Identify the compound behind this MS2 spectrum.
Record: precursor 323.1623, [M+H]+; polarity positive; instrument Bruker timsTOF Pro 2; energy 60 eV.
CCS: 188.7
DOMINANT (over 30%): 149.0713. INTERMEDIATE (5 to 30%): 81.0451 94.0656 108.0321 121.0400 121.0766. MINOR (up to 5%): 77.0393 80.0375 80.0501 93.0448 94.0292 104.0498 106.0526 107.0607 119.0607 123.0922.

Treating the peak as [M+H]+ leaves a neutral of 323.1623 - 1.0073 = 322.1550 Da.
Taking C17H18N6O from the 39 candidates at 10 ppm (+2.5 ppm error, RDBE 12).
The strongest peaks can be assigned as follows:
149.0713 C8H9N2O+, loss of C9H10N4
121.0766 C7H9N2+, loss of C10H10N4O
121.0400 C6H5N2O+, loss of C11H14N4
94.0656 C6H8N+, loss of C11H11N5O
81.0451 C4H5N2+, loss of C13H14N4O
Formula C17H18N6O - structure Cn1cnc(-c2cccc(NC(=O)c3cnn4c3CCCC4)c2)n1.
